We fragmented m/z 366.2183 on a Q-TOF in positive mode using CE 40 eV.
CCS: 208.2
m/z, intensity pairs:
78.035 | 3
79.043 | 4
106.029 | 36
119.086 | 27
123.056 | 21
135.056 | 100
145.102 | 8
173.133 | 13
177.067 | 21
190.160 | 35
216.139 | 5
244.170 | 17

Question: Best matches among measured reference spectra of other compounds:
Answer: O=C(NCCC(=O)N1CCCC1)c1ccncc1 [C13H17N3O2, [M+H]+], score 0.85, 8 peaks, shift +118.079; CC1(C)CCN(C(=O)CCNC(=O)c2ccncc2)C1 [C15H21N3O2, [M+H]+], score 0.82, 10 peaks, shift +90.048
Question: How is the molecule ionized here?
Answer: [M+H]+
Question: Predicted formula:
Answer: C22H27N3O2
Question: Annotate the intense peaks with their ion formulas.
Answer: 190.160 C13H20N+; 135.056 C7H7N2O+; 106.029 C6H4NO+
Question: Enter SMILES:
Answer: CCc1ccc(C2CCCN(C(=O)CCNC(=O)c3ccncc3)C2)cc1
Question: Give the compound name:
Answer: N-{3-[3-(4-ethylphenyl)piperidin-1-yl]-3-oxopropyl}pyridine-4-carboxamide
